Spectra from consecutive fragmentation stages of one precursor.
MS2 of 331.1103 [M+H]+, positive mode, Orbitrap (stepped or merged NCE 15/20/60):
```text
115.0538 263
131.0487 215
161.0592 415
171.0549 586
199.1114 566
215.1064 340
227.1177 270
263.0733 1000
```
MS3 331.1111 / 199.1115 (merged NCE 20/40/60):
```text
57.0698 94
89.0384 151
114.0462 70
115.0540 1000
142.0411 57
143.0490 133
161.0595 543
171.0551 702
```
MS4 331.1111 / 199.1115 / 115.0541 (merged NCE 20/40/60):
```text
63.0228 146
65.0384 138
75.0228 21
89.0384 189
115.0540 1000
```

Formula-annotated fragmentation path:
C17H19N2O3S+, minus C3H4N2O2S gives C14H15O+, minus C5H8O gives C9H7+
Q: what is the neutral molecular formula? C17H18N2O3S
Structure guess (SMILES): CCCCOc1ccc2cc(S(=O)(=O)n3cccn3)ccc2c1
Library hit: 1-[(6-butoxy-2-naphthyl)sulfonyl]-1H-pyrazole
